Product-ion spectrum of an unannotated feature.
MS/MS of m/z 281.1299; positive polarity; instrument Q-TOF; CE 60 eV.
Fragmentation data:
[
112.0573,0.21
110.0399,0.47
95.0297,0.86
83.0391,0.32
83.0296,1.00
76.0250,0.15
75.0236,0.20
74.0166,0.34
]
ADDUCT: [M+H]+
FRAGMENTS: 112.0573 C6H7FN+; 110.0399 C6H5FN+; 95.0297 C6H4F+
FORMULA: C14H17FN2O3
GROUPS: amide; benzene ring; aryl fluoride
SMILES: CC1CCOCCN1C(=O)C(=O)Nc1cccc(F)c1
